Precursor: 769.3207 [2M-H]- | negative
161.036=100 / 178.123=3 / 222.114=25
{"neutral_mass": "385.1638", "formula": "C20H23N3O5", "fragments": "222.114 C12H16NO3-; 161.036 C8H5N2O2-", "smiles": "O=C(O)C1CC2CCCCC2N1C(=O)CCn1c(=O)[nH]c(=O)c2ccccc21", "instrument": "Bruker timsTOF Pro 2", "collision_energy": "60 eV", "ccs": "263.2"}
